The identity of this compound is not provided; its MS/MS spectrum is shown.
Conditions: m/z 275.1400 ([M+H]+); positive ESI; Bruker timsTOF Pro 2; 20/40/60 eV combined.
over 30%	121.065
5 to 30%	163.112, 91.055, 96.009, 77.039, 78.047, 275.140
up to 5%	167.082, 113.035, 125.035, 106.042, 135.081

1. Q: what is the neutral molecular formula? C15H18N2O3
2. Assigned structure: COc1ccc(CC(C)CNC(=O)c2ccon2)cc1
3. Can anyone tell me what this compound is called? N-[3-(4-methoxyphenyl)-2-methylpropyl]-1,2-oxazole-3-carboxamide
